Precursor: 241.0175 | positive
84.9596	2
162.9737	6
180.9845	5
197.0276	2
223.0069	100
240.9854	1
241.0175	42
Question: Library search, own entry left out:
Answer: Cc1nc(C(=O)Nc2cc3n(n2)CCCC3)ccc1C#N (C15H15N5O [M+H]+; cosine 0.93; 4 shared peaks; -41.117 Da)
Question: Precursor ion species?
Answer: [M+H]+
Question: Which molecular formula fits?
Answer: C10H6ClFN2O2
Question: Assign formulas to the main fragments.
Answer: 223.0069 C10H5ClFN2O+
Question: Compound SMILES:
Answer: O=C(O)c1cn[nH]c1-c1ccc(F)c(Cl)c1
Question: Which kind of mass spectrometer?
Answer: Orbitrap ID-X
Question: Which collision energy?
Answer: 20% (normalized)
